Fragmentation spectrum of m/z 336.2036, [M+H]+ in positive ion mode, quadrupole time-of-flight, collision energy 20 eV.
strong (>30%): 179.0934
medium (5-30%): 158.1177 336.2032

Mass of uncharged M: 335.1957
Formula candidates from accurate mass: C16H25N5O3 (+1.7 ppm), C14H22FN9 (-5.7 ppm), C13H29N5O3S (-8.3 ppm), C14H24F3N5O (+9.0 ppm), C16H30FNO3S (+9.8 ppm); 18 CHNOPSFCl formulas within 10 ppm
Formula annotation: C16H25N5O3
Fragment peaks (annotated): 179.0934 C8H11N4O+; 158.1177 C8H16NO2+
Any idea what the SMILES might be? COC(=O)C1(C)CN(C(=O)NCCc2nnc3n2CCC3)CC1C
